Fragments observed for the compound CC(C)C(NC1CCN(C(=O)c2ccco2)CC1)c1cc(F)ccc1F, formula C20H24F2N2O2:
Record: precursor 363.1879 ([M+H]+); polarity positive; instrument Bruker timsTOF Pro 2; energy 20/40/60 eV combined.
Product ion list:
# +++ [>30%]
95.0129 [C5H3O2+] 127.0356 [C7H5F2+] 195.1133 [C10H15N2O2+]
# ++ [5-30%]
141.0513 169.0829 [C10H11F2+] 178.0866 [C10H12NO2+] 363.1889 [C20H25F2N2O2+]
# + [<5%]
124.0395 [C6H6NO2+]
